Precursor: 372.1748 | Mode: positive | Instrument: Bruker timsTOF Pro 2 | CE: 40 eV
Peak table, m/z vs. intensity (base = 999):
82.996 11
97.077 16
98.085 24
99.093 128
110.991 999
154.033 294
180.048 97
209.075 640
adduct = [M+H]+
formula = C20H25N3O2S
smiles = c1(CCCNC(=O)CN2CCN(C(=O)c3cccs3)CC2)ccccc1
name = N-(3-phenylpropyl)-2-[4-(thiophene-2-carbonyl)piperazin-1-yl]acetamide
